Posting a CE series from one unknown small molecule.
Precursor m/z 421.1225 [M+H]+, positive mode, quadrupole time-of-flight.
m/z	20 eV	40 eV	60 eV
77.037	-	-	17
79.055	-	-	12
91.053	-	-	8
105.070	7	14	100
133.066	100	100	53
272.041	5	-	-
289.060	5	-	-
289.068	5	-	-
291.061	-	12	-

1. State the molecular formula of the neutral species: C20H21FN2O5S
2. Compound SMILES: c1cccc2c1C(NC(=O)c1ccc(F)c(S(=O)(=O)N3CCOCC3)c1)CCO2
